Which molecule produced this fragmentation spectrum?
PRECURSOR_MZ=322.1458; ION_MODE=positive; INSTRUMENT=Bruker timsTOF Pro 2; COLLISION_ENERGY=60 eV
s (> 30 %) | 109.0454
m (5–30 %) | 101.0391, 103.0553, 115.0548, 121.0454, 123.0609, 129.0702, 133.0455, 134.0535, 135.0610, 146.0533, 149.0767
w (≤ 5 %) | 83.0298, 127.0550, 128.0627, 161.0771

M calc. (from [M+H]+): 322.1458 - 1.0073 = 321.1385 Da
Mass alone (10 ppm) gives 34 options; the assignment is C17H20FNO4, error +2.8 ppm, RDBE 8.
Key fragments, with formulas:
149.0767 C10H10F+, loss of C7H11NO4
146.0533 C10H7F+, loss of C7H14NO4
134.0535 C9H7F+, loss of C8H14NO4
121.0454 C8H6F+, loss of C9H15NO4
109.0454 C7H6F+, loss of C10H15NO4; fluorobenzyl
What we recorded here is 1-[4-(3-fluorophenyl)oxane-4-carbonyl]pyrrolidine-3-carboxylic acid, with formula C17H20FNO4 and SMILES c1cc(F)cc(C2(C(=O)N3CCC(C(=O)O)C3)CCOCC2)c1.
